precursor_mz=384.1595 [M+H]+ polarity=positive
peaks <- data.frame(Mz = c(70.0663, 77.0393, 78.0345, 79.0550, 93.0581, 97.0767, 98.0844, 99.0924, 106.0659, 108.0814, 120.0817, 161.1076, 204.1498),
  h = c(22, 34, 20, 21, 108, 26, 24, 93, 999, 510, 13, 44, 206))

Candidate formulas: C20H22ClN5O (+2.4 ppm), C17H22FN3O6 (+7.7 ppm), C14H21N7O6 (-8.1 ppm), C20H27ClFNOS (+9.5 ppm); 95 CHNOPSFCl formulas within 10 ppm. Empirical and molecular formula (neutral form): C20H22ClN5O. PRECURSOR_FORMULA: C20H23ClN5O+. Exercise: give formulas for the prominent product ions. 204.1498 C12H18N3+, 108.0814 C7H10N+, 106.0659 C7H8N+, 99.0924 C5H11N2+, 93.0581 C6H7N+. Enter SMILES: Cc1ncccc1CN1CCN(Cc2nc(-c3ccc(Cl)cc3)no2)CC1. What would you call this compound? 1-{[3-(4-chlorophenyl)-1,2,4-oxadiazol-5-yl]methyl}-4-[(2-methylpyridin-3-yl)methyl]piperazine. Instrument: Bruker timsTOF Pro 2. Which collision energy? 40 eV. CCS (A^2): 204.8.
